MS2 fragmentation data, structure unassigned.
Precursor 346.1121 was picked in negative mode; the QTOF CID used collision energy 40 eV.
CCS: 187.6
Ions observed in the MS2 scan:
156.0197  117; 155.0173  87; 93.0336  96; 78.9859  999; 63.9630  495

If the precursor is [M-H]-, then M = 346.1121 + 1.0073 = 347.1194 Da.
Within 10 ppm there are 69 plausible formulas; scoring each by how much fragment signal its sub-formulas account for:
C18H21NO4S +0.7 ppm, 100%
C12H22N5O3PS +3.7 ppm, 100%
C11H18FN7O3S +5.2 ppm, 100%
Fragment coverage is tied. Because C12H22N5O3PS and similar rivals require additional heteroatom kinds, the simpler C18H21NO4S is chosen (+0.7 ppm; RDBE 9).
Key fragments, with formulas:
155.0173 C7H7O2S-, loss of C11H13NO2
93.0336 C6H5O-, loss of C12H15NO3S
78.9859 CH3O2S-, loss of C17H17NO2
63.9630 O2S-, loss of C18H20NO2
With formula C18H21NO4S, the structure that explains the spectrum is CCOc1ccc(C(C)NC(=O)c2ccccc2S(C)(=O)=O)cc1.
